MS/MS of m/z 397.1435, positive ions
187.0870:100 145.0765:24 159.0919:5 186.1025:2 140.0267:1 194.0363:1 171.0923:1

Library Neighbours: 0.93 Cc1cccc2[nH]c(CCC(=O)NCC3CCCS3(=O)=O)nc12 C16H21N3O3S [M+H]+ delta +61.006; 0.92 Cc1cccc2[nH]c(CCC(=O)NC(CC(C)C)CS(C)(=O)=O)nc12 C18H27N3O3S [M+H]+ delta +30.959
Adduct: [M+H]+
Candidate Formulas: C12H23F3N2O9 (+1.7 ppm), C21H21ClN4O2 (+2.3 ppm), C21H26ClFO2S (+9.1 ppm); 157 CHNOPSFCl formulas within 10 ppm
Formula: C21H21ClN4O2
Rdbe: 13
Smiles: Cc1cccc2[nH]c(CCC(=O)NC3CCN(c4cccc(Cl)c4)C3=O)nc12
Name: N-[1-(3-chlorophenyl)-2-oxopyrrolidin-3-yl]-3-(4-methyl-1H-1,3-benzodiazol-2-yl)propanamide
Instrument: Bruker timsTOF Pro 2
Collision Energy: 40 eV
Ccs: 192.3
